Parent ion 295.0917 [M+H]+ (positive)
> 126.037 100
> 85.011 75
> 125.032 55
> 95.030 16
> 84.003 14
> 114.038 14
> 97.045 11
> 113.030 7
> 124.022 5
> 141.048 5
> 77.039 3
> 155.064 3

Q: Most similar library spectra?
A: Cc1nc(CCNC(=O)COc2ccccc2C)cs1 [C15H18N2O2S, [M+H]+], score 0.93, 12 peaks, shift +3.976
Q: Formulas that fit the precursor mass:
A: C7H15FN8S2 (-0.3 ppm), C14H12F6 (+0.4 ppm), C8H14F4N2O5 (+1.8 ppm), C14H15FN2O2S (+2.0 ppm), C14H18N2OS2 (-5.5 ppm); 47 CHNOPSFCl formulas within 10 ppm
Q: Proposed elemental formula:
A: C14H15FN2O2S
Q: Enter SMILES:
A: Cc1nc(CCNC(=O)COc2ccc(F)cc2)cs1
Q: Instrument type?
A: Bruker timsTOF Pro 2
Q: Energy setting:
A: 40 eV
Q: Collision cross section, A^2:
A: 170.4
